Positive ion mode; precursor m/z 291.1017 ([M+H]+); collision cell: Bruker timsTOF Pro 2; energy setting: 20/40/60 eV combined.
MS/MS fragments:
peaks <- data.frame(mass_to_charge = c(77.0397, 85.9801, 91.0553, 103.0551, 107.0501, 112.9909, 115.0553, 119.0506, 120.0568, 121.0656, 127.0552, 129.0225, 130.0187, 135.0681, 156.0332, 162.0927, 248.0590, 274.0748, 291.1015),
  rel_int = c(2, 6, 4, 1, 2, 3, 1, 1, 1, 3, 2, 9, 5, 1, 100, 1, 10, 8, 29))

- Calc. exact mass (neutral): 290.0934
- What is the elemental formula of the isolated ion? C14H16ClN4O+
- Label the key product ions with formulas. 274.0748 C14H13ClN3O+, 248.0590 C12H11ClN3O+, 156.0332 C6H7ClN3+, 130.0187 C4H5ClN3+, 112.9909 C4H2ClN2+, 91.0553 C7H7+
- Formula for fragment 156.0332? C6H7ClN3+
- What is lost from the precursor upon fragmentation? H3N (ammonia) to 274.0748
- Do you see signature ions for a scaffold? 91.0553 = benzyl/tropylium, 77.0397 = phenyl
- Write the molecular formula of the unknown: C14H15ClN4O
- rdbe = 9
- Moieties: phenol, secondary amine, benzene ring, piperazine, pyrimidine, aryl chloride
- SMILES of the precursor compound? Oc1ccc(C2CN(c3ncncc3Cl)CCN2)cc1
